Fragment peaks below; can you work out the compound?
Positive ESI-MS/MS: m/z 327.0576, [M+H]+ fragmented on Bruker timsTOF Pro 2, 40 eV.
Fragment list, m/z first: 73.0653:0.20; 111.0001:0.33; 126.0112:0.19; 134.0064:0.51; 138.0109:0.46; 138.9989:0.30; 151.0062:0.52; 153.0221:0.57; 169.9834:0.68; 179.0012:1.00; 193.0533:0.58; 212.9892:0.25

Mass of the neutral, [M+H]+ basis: 327.0576 - 1.0073 = 326.0503 Da
Of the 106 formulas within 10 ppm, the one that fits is C14H15ClN2O3S (+3.5 ppm, RDBE 8).
Main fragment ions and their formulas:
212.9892 C8H6ClN2OS+, loss of C6H10O2
179.0012 C8H4ClN2O+, loss of C6H12O2S
153.0221 C7H6ClN2+, loss of C7H10O3S
151.0062 C7H4ClN2+, loss of C7H12O3S
111.0001 C6H4Cl+, loss of C8H12N2O3S
73.0653 C4H9O+, loss of C10H7ClN2O2S
Substructure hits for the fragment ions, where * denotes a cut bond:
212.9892 *Sc1nnc(-c2ccccc2Cl)o1
179.0012 *c1nnc(-c2ccccc2Cl)o1
111.0001 *c1ccccc1Cl
It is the C14H15ClN2O3S compound drawn as COC(=O)C(Sc1nnc(-c2ccccc2Cl)o1)C(C)C.
